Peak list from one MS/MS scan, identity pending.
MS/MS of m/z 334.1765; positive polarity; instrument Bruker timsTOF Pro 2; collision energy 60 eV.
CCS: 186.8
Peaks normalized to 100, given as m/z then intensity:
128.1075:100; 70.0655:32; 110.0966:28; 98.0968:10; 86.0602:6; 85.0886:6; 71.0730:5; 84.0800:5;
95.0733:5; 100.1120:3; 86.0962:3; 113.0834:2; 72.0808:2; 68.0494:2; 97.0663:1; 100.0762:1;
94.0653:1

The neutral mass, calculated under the [M+H]+ assumption, is 334.1765 - 1.0073 = 333.1692 Da.
Accurate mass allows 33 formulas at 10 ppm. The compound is C17H23N3O4 (+1.1 ppm, 8 rings plus double bonds).
Reading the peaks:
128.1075 C7H14NO+, loss of C10H10N2O3
110.0966 C7H12N+, loss of C10H12N2O4
98.0968 C6H12N+, loss of C11H12N2O4
95.0733 C6H9N+, loss of C11H15N2O4
86.0602 C4H8NO+, loss of C13H16N2O3
85.0886 C5H11N+, loss of C12H13N2O4
84.0800 C5H10N+, loss of C12H14N2O4
71.0730 C4H9N+, loss of C13H15N2O4
70.0655 C4H8N+, loss of C13H16N2O4
Rough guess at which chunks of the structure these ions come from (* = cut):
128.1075 *CN1CC(C)OCC1C
Compound: COc1ccc(-c2noc(CN3CC(C)OCC3C)n2)cc1OC; Formula: C17H23N3O4
